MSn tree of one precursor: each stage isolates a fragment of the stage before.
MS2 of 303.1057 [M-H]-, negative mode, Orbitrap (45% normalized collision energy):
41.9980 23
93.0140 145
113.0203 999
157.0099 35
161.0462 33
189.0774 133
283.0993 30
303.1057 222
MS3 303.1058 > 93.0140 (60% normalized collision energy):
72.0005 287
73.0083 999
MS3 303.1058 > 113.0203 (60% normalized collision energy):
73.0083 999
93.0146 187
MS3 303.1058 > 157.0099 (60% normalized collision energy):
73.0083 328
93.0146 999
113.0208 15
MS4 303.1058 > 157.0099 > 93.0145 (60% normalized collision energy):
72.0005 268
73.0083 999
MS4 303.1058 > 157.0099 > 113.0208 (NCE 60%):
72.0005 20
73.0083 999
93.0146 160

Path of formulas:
C15H13F2N4O- -(C9H11FN4O)-> C6H2F-
C15H13F2N4O- -(C9H10N4O)-> C6H3F2-
Formula	C15H14F2N4O
Smiles	O=C(Nc1cnc(N2CCCC2)nc1)c1cc(F)cc(F)c1
Name	3,5-DIFLUORO-N-[2-(PYRROLIDIN-1-YL)PYRIMIDIN-5-YL]BENZAMIDE
